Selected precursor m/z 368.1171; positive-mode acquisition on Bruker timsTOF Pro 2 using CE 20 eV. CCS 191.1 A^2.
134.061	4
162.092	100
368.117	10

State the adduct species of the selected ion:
[M+H]+
Neutral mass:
367.1088
Formula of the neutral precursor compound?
C20H18ClN3O2
Elucidated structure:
O=C(NC1CCCOC1c1ccncc1)c1ccc(Cl)c2ncccc12
